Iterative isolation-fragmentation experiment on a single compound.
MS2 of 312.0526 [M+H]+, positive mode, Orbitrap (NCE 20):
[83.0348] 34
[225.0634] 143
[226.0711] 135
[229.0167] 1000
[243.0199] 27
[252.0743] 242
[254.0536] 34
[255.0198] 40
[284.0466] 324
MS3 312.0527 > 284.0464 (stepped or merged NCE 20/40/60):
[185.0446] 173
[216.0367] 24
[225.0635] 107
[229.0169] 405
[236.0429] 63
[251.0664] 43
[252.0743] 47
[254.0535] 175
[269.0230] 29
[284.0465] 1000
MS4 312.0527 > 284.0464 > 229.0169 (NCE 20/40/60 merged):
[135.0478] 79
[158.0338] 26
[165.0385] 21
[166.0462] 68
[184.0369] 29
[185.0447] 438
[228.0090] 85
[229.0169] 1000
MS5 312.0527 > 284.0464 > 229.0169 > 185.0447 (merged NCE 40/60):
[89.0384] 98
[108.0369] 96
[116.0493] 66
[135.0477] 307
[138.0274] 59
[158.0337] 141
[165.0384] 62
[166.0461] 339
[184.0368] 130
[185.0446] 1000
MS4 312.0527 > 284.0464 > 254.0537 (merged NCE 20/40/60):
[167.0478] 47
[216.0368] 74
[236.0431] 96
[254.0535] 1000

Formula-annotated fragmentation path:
C12H9F3N5S+ -(N2)-> C12H9F3N3S+ -(C2H3N2)-> C10H6F3NS+ -(CS)-> C9H6F3N+
Elemental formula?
C12H8F3N5S
Please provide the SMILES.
Cn1nnnc1Sc1ccnc2cc(C(F)(F)F)ccc12
